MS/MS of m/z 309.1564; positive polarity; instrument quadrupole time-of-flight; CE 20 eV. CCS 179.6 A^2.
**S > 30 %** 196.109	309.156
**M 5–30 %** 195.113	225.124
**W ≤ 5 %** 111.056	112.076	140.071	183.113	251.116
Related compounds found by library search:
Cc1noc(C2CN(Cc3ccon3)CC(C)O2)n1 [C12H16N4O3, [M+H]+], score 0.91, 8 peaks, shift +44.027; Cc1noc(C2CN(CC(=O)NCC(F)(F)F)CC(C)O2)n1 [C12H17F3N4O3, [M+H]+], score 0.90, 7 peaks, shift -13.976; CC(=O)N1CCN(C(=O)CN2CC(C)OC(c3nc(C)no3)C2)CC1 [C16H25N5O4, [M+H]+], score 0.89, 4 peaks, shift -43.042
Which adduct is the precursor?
[M+H]+
Neutral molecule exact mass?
308.1485
Formulas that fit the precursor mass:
C14H20N4O4 (+2.2 ppm), C15H16N8 (-2.2 ppm), C12H25FN4S2 (-4.4 ppm), C13H23F2N2O2P (+8.4 ppm); 24 CHNOPSFCl formulas within 10 ppm
Write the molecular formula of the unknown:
C14H20N4O4
Major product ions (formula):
225.124 C11H17N2O3+; 196.109 C9H14N3O2+; 195.113 C10H15N2O2+; 112.076 C6H10NO+
What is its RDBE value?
7
Putative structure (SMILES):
COCc1cc(CN2CC(C)OC(c3nc(C)no3)C2)no1
